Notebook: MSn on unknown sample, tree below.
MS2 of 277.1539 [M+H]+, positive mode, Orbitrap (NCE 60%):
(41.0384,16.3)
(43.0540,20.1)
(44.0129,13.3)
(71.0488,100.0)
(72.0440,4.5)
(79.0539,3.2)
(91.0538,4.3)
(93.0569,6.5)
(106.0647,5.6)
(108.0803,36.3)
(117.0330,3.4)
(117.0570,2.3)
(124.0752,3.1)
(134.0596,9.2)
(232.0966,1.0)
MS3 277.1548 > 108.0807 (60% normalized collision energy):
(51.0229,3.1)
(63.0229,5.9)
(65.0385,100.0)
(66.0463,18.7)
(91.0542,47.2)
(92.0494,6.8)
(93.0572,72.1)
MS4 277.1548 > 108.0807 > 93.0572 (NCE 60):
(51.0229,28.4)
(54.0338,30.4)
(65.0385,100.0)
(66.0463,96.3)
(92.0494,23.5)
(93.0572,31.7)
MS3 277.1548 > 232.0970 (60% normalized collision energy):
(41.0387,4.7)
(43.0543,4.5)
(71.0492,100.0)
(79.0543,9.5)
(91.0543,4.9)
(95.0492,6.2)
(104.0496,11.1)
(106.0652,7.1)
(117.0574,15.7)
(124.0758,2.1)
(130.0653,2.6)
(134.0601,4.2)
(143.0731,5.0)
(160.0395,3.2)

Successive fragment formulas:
C15H21N2O3+ -(C8H11NO3)-> C7H10N+ -(CH3)-> C6H7N+
C15H21N2O3+ -(C2H7N)-> C13H14NO3+
Formula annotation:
C15H20N2O3
Report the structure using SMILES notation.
CCNC(=O)c1ccc(C)c(NC(=O)C2CCCO2)c1
